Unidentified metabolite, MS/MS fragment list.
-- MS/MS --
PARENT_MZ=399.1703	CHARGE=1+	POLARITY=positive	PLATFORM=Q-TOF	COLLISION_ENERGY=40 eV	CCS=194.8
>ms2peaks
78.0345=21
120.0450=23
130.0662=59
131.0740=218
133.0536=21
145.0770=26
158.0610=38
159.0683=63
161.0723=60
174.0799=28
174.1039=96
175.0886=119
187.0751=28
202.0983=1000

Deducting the [M+H]+ adduct from the precursor gives 399.1703 - 1.0073 = 398.1630 Da.
Elemental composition C20H23ClN6O (+2.1 ppm, RDBE 12), picked from 120 formulas within 10 ppm.
How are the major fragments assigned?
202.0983 C11H12N3O+, loss of C9H12ClN3
131.0740 C9H9N+, loss of C11H15ClN5O
130.0662 C9H8N+, loss of C11H16ClN5O
Substructures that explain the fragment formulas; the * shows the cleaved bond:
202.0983 *Cc1c(C)nn(C)c1Oc1cccnc1
Our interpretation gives 1-(3-chloropyridin-4-yl)-4-{[1,3-dimethyl-5-(pyridin-3-yloxy)-1H-pyrazol-4-yl]methyl}piperazine (C20H23ClN6O): c1ccc(Oc2c(CN3CCN(c4ccncc4Cl)CC3)c(C)nn2C)cn1
